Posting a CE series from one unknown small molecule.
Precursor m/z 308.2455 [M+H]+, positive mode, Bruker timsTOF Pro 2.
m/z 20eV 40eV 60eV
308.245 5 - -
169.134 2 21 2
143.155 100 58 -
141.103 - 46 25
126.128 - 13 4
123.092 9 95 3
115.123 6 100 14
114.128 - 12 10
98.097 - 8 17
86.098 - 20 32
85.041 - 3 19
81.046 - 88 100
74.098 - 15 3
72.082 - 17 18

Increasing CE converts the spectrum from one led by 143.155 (C8H19N2+) to one led by 81.046 (C4H5N2+).
Fragments	169.134 C9H17N2O+, 143.155 C8H19N2+, 141.103 C7H13N2O+, 126.128 C8H16N+, 123.092 C7H11N2+, 115.123 C6H15N2+, 114.128 C7H16N+, 98.097 C6H12N+
Formula	C16H29N5O
Smiles	CCN(CC)C1CCN(C(=O)NCc2ccn(C(C)C)n2)C1
